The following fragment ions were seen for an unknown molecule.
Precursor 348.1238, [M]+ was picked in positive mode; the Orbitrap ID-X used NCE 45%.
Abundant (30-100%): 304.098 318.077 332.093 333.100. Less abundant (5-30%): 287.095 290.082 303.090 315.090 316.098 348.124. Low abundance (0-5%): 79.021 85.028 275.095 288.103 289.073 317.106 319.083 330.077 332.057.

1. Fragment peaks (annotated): 332.093 C20H14NO4+, 318.077 C19H12NO4+, 304.098 C19H14NO3+
2. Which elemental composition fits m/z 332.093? C20H14NO4+
3. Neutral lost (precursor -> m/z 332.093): CH4
4. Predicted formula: C21H18NO4+
5. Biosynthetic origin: Alkaloids / Tyrosine alkaloids
6. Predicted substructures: methoxy; benzene ring; pyridine
7. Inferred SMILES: COc1ccc2c(c[n+](C)c3c4cc5c(cc4ccc23)OCO5)c1OC
8. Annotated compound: chelerythrine
